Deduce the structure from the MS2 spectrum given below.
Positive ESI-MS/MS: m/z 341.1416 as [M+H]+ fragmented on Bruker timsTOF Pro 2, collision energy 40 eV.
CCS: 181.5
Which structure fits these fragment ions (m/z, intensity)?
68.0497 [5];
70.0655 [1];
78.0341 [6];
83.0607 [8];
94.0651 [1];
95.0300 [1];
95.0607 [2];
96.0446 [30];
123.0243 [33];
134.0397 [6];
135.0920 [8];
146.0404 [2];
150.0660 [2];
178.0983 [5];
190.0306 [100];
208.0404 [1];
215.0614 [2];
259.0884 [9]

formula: C18H17FN4O2
smiles: Cc1cnn(C2CCN(C(=O)c3cc(-c4ccccc4F)on3)C2)c1
